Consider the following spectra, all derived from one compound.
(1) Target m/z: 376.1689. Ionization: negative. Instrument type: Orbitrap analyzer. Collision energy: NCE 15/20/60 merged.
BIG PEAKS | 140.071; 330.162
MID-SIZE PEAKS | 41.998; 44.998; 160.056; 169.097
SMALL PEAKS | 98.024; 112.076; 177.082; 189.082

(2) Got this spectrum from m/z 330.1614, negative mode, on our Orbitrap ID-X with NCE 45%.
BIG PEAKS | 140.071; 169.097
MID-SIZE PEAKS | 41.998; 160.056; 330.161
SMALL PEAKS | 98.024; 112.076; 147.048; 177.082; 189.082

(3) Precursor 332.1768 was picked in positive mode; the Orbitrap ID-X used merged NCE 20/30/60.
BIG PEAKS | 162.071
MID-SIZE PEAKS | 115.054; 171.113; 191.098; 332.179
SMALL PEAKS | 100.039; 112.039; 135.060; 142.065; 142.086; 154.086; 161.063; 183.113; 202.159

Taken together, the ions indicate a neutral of 331.1707 from 376.1689 as [M+HCOO]-; 331.1687 from 330.1614 as [M-H]-; 331.1695 from 332.1768 as [M+H]+.
formula: C18H22FN3O2
fragments: from the [M+HCOO]- precursor, 330.162 C18H21FN3O2-, 169.097 C8H13N2O2-, 160.056 C10H7FN-, 140.071 C7H10NO2-, 41.998 CNO-
smiles: CC(C)NC(=O)C1CC(=O)N(CCc2c[nH]c3ccc(F)cc23)C1
